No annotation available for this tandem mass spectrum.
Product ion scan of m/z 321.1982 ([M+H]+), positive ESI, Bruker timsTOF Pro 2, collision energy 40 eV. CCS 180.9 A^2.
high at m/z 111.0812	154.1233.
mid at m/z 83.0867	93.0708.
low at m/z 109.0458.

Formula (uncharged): C18H25FN2O2
Write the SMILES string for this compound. CN(Cc1ccc(F)cc1)C(=O)CN1CCC2(CCCOC2)C1
